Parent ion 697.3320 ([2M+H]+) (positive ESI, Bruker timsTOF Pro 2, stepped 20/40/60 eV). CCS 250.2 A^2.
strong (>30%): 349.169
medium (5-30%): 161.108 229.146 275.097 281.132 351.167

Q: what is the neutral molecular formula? C17H24N4O2S
Which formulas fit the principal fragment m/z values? 349.169 C17H25N4O2S+, 281.132 C14H21N2O2S+, 275.097 C13H15N4OS+, 229.146 C13H17N4+, 161.108 C10H13N2+
Moieties: sulfone, pyridine, piperidine, imidazole
SMILES: N1(c2ccc(S(=O)(=O)C(C)(C)C)nc2)CCC(n2ccnc2)CC1
Assigned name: 5-[4-(1H-imidazol-1-yl)piperidin-1-yl]-2-(2-methylpropane-2-sulfonyl)pyridine
